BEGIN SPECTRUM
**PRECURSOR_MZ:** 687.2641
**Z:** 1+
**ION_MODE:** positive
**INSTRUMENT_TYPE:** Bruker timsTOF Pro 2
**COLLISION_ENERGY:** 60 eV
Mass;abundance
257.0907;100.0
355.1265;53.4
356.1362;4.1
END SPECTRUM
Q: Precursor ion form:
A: [2M+Na]+
Q: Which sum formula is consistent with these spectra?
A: C17H20N2O5
Q: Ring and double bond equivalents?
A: 9
Q: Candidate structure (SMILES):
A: C(OC(=O)NC1CCc2cc(C(=O)OC)ccc2NC1=O)C1CC1
Q: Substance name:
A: methyl 3-{[(cyclopropylmethoxy)carbonyl]amino}-2-oxo-2,3,4,5-tetrahydro-1H-1-benzazepine-7-carboxylate
